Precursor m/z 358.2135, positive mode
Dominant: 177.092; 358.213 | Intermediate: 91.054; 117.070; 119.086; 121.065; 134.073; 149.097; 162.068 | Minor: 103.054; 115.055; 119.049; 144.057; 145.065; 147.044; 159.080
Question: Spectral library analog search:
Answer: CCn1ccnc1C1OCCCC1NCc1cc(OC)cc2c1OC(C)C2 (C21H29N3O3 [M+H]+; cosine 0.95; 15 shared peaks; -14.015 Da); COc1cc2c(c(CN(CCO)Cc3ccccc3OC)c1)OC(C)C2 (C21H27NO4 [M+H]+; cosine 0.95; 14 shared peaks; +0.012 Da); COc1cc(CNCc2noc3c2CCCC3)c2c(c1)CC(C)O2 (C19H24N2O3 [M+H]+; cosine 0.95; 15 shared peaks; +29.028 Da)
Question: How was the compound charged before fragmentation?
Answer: [M+H]+
Question: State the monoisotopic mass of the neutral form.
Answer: 357.2052
Question: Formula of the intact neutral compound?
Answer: C20H27N3O3
Question: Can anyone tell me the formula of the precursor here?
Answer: C20H28N3O3+
Question: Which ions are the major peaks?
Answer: 177.092 C11H13O2+, 162.068 C8H8N3O+, 149.097 C10H13O+, 134.073 C7H8N3+, 121.065 C8H9O+, 119.086 C9H11+, 117.070 C9H9+, 91.054 C7H7+
Question: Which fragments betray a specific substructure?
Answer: 91.054 = benzyl/tropylium
Question: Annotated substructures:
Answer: methoxy; secondary amine; benzene ring; imidazole
Question: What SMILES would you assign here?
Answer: CCn1ccnc1C1OCCC1NCc1cc(OC)cc2c1OC(C)C2
Question: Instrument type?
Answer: Bruker timsTOF Pro 2
Question: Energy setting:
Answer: stepped 20/40/60 eV
Question: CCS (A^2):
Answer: 184.2
